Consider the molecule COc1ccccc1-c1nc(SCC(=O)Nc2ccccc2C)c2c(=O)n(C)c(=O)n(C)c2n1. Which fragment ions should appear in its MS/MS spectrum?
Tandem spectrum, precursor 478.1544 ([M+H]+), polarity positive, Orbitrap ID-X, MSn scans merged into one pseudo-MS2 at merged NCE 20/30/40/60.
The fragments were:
107.0240 13
266.0797 7
286.0646 28
300.0678 31
312.0842 12
328.0625 10
343.0859 95 <C16H15N4O3S+>
371.0809 100 <C17H15N4O4S+>
